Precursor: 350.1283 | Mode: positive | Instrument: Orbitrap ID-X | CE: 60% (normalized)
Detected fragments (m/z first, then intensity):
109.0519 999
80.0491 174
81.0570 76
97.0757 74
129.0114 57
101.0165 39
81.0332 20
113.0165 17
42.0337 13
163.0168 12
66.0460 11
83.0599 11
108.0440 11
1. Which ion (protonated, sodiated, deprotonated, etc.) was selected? [M+H]+
2. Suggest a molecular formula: C15H19N5O3S
3. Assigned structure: Cc1cc(C)n(C(CNS(=O)(=O)c2cn(C)cn2)c2ccco2)n1
